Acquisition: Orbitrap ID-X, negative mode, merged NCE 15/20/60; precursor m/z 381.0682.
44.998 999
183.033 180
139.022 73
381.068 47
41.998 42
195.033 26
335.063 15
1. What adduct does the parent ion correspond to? [M+HCOO]-
2. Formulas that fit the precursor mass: C7H19ClFN6O2PS (-0.1 ppm), C16H17ClN2O2S (+0.2 ppm), C13H21Cl2F3S (+2.0 ppm), C11H17ClF4N2OS (+4.1 ppm), C9H20Cl2FN4O2P (+4.5 ppm); 55 CHNOPSFCl formulas within 5 ppm
3. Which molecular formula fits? C16H17ClN2O2S
4. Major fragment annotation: 183.033 C8H8ClN2O-, 139.022 C7H7OS-, 41.998 CNO-
5. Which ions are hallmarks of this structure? 41.998 = cyanate
6. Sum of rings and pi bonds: 9
7. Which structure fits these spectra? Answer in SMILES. C(=O)(NCCc1ccc(C(C)=O)s1)NCc1ccc(Cl)cc1
